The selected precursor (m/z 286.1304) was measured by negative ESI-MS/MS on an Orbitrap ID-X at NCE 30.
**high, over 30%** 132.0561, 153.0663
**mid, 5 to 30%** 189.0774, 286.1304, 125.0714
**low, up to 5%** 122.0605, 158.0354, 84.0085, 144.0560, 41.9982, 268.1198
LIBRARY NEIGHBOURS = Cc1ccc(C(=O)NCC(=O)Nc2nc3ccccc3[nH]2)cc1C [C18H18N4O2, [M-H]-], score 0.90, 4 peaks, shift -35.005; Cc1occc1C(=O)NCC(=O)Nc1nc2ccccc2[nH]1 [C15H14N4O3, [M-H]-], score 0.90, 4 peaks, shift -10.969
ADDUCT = [M-H]-
FORMULA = C14H17N5O2
PRECURSOR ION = C14H16N5O2-
FRAGMENTS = 189.0774 C9H9N4O-, 153.0663 C7H9N2O2-, 132.0561 C7H6N3-, 125.0714 C6H9N2O-
SMILES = O=C(CNC(=O)C1CCCN1)Nc1ccc2cn[nH]c2c1
